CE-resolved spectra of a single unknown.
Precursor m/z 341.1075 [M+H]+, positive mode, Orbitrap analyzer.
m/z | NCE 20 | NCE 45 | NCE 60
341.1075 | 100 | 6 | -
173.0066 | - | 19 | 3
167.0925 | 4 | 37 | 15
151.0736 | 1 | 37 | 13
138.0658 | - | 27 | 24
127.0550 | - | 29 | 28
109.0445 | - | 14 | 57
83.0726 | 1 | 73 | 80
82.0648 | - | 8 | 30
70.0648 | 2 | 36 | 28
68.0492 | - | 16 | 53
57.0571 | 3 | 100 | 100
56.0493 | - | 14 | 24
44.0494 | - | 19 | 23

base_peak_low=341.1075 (C14H18FN4O3S+); base_peak_high=57.0571 (C3H7N+)
Question: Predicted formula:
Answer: C14H17FN4O3S
Question: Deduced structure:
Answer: Cc1cc(F)cc(S(=O)(=O)N2CCCC(c3n[nH]c(=O)[nH]3)C2)c1
